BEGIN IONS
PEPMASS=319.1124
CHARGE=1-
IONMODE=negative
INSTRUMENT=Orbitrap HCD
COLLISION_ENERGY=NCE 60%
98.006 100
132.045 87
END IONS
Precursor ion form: [M-H]-
Which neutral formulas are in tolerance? C14H14F2N6O (-0.1 ppm), C16H20N2O3S (+0.7 ppm), C14H22F2N2S2 (+1.3 ppm); 29 CHNOPSFCl formulas within 5 ppm
Deduce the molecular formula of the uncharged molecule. C16H20N2O3S
Which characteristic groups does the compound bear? alcohol; urea; benzene ring; thiophene
Candidate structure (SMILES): Cc1ccc(C(CNC(=O)Nc2cccs2)OCCO)cc1
